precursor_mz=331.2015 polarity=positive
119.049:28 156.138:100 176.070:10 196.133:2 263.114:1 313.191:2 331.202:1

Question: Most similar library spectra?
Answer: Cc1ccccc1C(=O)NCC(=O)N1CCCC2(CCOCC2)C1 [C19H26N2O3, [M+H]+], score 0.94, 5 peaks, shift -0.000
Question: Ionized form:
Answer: [M+H]+
Question: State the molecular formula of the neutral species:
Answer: C19H26N2O3
Question: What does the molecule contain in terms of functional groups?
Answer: amide; benzene ring; pyrrolidine
Question: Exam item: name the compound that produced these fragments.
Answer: 2-methyl-N-{2-[3-(oxan-4-yl)pyrrolidin-1-yl]-2-oxoethyl}benzamide
Question: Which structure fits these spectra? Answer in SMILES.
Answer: Cc1ccccc1C(=O)NCC(=O)N1CCC(C2CCOCC2)C1
Question: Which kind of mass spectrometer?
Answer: Orbitrap ID-X
Question: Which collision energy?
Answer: NCE 20%
